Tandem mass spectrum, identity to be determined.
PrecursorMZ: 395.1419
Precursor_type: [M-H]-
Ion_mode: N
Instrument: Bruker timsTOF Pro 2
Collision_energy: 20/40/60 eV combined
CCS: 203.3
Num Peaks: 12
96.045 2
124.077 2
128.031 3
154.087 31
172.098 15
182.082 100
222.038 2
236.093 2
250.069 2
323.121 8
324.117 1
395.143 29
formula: C19H22F2N2O5
smiles: O=C(O)CCN(C(=O)C1CC(=O)N(c2cc(F)cc(F)c2)C1)C1CCOCC1
